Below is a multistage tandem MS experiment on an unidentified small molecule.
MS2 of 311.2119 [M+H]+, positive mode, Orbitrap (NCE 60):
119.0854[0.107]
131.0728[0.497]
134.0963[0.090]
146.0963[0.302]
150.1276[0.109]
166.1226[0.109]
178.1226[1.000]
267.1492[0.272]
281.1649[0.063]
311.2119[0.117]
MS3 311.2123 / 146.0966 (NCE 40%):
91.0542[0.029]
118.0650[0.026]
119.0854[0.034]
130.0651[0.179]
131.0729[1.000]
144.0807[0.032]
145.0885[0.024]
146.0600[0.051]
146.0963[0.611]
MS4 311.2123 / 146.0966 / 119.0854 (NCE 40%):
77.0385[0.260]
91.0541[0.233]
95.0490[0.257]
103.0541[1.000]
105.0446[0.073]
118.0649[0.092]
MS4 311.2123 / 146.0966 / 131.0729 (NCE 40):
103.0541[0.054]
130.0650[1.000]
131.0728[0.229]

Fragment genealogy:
C20H27N2O+, minus C10H15NO gives C10H12N+, minus CHN gives C9H11+
C20H27N2O+, minus C10H15NO gives C10H12N+, minus CH3 gives C9H9N+
{"formula": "C20H26N2O", "smiles": "CCN(CC)c1ccc(C=Nc2c(C)cc(C)cc2C)c(O)c1", "name": "5-(diethylamino)-2-[(mesitylimino)methyl]phenol"}
